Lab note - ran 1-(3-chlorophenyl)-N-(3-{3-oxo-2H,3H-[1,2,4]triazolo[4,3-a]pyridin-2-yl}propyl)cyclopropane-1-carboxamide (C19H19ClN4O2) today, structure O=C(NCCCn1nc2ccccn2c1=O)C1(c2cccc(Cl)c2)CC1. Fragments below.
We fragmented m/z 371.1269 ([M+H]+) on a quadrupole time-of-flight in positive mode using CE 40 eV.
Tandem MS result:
115.0547 0.42, 116.0625 0.46, 148.0513 0.15, 151.0316 1.00, 176.0824 0.17, 179.0262 0.07, 236.0837 0.09.
CCS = 191.6
